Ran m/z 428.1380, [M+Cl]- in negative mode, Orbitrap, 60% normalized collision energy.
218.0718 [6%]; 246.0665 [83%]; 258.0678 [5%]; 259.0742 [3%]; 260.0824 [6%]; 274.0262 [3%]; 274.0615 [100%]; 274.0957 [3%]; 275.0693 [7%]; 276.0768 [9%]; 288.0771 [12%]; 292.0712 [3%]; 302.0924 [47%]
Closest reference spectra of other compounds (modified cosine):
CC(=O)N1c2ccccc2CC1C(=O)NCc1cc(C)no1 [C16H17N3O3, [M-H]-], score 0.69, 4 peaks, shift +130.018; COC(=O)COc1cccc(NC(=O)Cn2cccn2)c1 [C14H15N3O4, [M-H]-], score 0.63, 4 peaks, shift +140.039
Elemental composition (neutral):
C22H23N3O4
Peak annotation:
302.0924 C18H12N3O2-, 288.0771 C17H10N3O2-, 276.0768 C16H10N3O2-, 274.0615 C16H8N3O2-, 246.0665 C15H8N3O-
Ring/double-bond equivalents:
13
Into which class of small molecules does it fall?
Diazanaphthalenes / Benzodiazines
Give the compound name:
Erlotinib
Predicted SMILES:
C#Cc1cccc(Nc2ncnc3cc(OCCOC)c(OCCOC)cc23)c1
